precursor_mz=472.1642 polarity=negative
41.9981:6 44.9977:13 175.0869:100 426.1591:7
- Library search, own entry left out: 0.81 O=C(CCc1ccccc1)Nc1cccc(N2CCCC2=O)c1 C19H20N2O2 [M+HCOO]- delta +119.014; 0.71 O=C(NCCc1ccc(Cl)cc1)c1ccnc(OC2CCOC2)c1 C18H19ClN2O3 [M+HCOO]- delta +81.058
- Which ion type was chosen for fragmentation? [M+HCOO]-
- What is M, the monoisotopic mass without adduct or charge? 427.1663
- Formula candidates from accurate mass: C23H26ClN3O3 (-0.6 ppm), C14H30N5O6PS (+1.3 ppm), C16H31ClF4NO3P (-1.5 ppm), C21H25N5O3S (-4.2 ppm), C15H31FN5O2PS2 (+4.5 ppm); 75 CHNOPSFCl formulas within 5 ppm
- Molecular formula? C23H26ClN3O3
- Indicative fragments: 41.9981 = cyanate
- Deduced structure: O=C1NCCN(C(=O)NCC2(c3cccc(Cl)c3)CCOCC2)C1c1ccccc1
- Instrument: Orbitrap ID-X
- Energy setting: NCE 20%
